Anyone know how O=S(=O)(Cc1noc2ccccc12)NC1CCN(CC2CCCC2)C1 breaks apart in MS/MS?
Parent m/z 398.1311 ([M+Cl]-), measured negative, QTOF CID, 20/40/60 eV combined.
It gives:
BIG PEAKS (above 30% of base peak) at m/z 118.030 [C7H4NO-]; 298.193; 362.154 [C18H24N3O3S-].
SMALL PEAKS (below 5%) at m/z 134.035.
